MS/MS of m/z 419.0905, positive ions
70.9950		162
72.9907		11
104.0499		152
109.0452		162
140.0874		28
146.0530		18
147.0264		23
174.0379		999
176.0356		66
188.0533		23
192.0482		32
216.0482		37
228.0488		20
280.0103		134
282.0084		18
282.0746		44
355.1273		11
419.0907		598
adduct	[M+H]+
formula	C20H19FN2O3S2
precursor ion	C20H20FN2O3S2+
groups	amide; sulfone; benzene ring; thiazole; aryl fluoride
smiles	CN(Cc1cccc(F)c1)C(=O)CS(=O)(=O)Cc1csc(-c2ccccc2)n1
instrument	Bruker timsTOF Pro 2
collision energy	stepped 20/40/60 eV
ccs	186.5
